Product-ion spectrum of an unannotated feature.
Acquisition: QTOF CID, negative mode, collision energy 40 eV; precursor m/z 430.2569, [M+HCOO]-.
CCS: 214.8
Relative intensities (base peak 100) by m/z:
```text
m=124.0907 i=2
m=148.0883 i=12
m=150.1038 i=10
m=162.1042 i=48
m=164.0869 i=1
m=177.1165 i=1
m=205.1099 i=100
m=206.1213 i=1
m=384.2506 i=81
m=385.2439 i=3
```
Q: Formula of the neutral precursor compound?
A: C20H31N7O
Q: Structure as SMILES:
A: CCn1nccc1C1CCN(C(=O)NC2CCc3nnc(C(C)C)n3C2)CC1
